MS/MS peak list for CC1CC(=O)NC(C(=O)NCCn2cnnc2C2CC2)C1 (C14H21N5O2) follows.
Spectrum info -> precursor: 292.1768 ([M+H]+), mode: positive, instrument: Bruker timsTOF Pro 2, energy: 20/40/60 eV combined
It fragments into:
69.034 (17, C4H5O+), 72.045 (51, C3H6NO+), 110.072 (16, C5H8N3+), 112.076 (37, C6H10NO+), 183.114 (100, C9H15N2O2+), 292.177 (33, C14H22N5O2+)
CCS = 163.1
